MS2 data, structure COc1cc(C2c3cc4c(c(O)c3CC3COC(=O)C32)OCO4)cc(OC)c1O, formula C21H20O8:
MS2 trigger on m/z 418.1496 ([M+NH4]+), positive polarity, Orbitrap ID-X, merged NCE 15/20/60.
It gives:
247.0600 100 | 145.0648 29 | 189.0547 14 | 173.0599 13 | 203.0703 8 | 131.0491 6 | 159.0441 5 | 117.0698 5 | 105.0698 4 | 201.0548 4 | 401.1240 3 | 115.0542 3
